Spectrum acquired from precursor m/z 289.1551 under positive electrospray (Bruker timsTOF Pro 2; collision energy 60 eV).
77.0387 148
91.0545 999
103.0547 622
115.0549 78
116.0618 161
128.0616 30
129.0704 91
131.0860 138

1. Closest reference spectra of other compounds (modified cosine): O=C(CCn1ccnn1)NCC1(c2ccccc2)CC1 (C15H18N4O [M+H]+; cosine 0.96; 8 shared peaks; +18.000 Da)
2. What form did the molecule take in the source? [M+H]+
3. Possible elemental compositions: C8H22ClFN6O2 (+0.5 ppm), C16H20N2O3 (+1.5 ppm), C14H17FN6 (-7.1 ppm), C16H20F4 (-7.9 ppm), C14H19F3N2O (+10.0 ppm); 20 CHNOPSFCl formulas within 10 ppm
4. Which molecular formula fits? C16H20N2O3
5. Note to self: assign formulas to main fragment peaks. 131.0860 C10H11+, 116.0618 C9H8+, 103.0547 C8H7+, 91.0545 C7H7+, 77.0387 C6H5+
6. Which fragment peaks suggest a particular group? 77.0387 = phenyl
7. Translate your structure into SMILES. NC(=O)C1CN(C(=O)C2(c3ccccc3)CCC2)CCO1
